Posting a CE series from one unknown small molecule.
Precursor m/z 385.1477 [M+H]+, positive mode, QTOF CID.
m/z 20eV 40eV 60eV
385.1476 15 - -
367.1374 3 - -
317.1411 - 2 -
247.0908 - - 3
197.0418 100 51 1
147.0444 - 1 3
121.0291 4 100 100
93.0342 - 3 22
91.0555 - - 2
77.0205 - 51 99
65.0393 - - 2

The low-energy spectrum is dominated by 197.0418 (C10H7F2O2+), the high-energy spectrum by 121.0291 (C7H5O2+).
Question: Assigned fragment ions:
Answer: 197.0418 C10H7F2O2+; 121.0291 C7H5O2+; 77.0205 C3H3F2+
Question: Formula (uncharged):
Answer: C20H18F2N4O2
Question: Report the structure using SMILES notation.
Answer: c1(CC)n[nH]c(-c2ccccc2NC(=O)c2ccc(OC3CC3(F)F)cc2)n1
Question: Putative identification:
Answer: 4-(2,2-difluorocyclopropoxy)-N-[2-(3-ethyl-1H-1,2,4-triazol-5-yl)phenyl]benzamide
